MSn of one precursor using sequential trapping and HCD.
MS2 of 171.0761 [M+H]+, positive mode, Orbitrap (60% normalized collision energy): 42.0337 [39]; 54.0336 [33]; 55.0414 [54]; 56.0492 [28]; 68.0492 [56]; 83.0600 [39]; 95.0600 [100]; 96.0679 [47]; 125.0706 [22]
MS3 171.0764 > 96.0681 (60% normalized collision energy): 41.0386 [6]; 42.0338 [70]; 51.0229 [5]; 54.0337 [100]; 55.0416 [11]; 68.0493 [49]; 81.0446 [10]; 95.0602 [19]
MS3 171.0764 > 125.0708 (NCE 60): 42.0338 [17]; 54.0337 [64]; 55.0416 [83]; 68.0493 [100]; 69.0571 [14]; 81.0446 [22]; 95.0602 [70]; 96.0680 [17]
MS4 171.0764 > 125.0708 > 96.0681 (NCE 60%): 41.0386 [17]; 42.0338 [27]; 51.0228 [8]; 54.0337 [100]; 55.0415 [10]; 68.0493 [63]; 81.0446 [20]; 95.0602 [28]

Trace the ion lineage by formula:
C7H11N2O3+ -(C2H3O3)-> C5H8N2+
C7H11N2O3+ -(CH2O2)-> C6H9N2O+ -(CHO)-> C5H8N2+
Chemical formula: C7H10N2O3. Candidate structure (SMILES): Cn1cc(CC(O)C(=O)O)cn1.
